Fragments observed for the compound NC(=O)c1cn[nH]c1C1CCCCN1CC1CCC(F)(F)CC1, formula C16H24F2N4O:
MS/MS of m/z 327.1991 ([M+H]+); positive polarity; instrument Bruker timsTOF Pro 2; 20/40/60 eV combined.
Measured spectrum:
**MINOR [≤ 5 %]** 84.081 [C5H10N+] / 93.070 [C7H9+] / 106.066 [C7H8N+] / 113.076 [C7H10F+] / 135.092 [C8H11N2+] / 310.173 [C16H22F2N3O+]
**INTERMEDIATE [5–30 %]** 133.076 [C8H9N2+] / 161.071 [C9H9N2O+] / 178.098 [C9H12N3O+] / 202.141 [C11H18F2N+] / 216.156 [C12H20F2N+]
**DOMINANT [> 30 %]** 327.201 [C16H25F2N4O+]
CCS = 175.8
